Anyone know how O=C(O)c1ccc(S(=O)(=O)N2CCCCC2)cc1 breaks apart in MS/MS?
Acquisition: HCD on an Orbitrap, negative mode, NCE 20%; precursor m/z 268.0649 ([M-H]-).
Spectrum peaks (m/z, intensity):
268.0643 (100) | 224.0747 (74) | 148.0437 (16) | 141.0015 (74) | 64.9701 (24) | 63.9624 (3)
